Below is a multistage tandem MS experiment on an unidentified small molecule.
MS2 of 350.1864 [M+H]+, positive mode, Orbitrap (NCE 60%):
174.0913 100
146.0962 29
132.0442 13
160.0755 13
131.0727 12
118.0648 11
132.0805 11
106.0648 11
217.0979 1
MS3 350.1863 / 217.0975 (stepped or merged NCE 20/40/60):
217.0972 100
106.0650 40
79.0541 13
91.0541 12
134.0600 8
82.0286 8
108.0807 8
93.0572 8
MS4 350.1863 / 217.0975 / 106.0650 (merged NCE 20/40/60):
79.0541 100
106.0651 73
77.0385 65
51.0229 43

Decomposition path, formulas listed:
C21H24N3O2+, minus C9H11N gives C12H13N2O2+, minus C5H5NO2 gives C7H8N+
{"formula": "C21H23N3O2", "smiles": "Cc1ccc(N2CC(NC(=O)N3CCCc4ccccc43)CC2=O)cc1"}
